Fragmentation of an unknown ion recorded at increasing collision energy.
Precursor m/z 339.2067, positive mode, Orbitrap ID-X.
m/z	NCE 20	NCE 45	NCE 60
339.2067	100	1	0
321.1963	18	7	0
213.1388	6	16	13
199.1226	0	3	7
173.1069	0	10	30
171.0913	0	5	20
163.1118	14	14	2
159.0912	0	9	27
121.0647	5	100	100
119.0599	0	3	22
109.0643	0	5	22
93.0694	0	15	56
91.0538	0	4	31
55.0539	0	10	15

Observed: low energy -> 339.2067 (C21H27N2O2+) base peak; high energy -> 121.0647 (C8H9O+) base peak.
ADDUCT	[M+H]+
FRAGMENTS	321.1963 C21H25N2O+; 213.1388 C14H17N2+; 173.1069 C11H13N2+; 171.0913 C11H11N2+; 163.1118 C11H15O+; 159.0912 C10H11N2+; 121.0647 C8H9O+; 119.0599 C7H7N2+
FORMULA	C21H26N2O2
SMILES	CCC(O)c1nc2ccccc2n1CCCCOc1ccc(C)cc1
